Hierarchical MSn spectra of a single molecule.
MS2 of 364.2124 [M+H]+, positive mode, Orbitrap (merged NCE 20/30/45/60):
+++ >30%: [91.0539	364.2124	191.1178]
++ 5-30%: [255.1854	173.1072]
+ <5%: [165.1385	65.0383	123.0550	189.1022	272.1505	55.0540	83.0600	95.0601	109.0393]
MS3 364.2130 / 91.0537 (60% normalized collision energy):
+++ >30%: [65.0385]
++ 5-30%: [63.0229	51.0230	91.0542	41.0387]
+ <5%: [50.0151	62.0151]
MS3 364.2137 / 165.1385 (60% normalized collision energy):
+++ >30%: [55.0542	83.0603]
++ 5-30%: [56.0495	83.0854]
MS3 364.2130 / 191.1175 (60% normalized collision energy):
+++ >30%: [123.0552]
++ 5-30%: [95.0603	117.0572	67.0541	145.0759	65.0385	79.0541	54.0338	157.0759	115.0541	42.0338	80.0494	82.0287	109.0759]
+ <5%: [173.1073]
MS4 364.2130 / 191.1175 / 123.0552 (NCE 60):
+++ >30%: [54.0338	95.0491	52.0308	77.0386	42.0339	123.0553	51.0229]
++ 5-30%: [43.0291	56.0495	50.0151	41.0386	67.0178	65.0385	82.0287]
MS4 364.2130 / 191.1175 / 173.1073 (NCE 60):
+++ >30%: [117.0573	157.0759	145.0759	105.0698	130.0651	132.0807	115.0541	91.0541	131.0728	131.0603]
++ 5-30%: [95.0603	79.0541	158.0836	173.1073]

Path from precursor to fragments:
C21H26N5O+, minus C14H19N5O gives C7H7+
C21H26N5O+, minus C11H9N3O gives C10H17N2+
C21H26N5O+, minus C10H11N3 gives C11H15N2O+, minus C5H8 gives C6H7N2O+
C21H26N5O+, minus C10H11N3 gives C11H15N2O+, minus H2O gives C11H13N2+
Formula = C21H25N5O
Smiles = Cn1cc(C(=O)Nc2cnn(Cc3ccccc3)c2)c(C2CCCCC2)n1
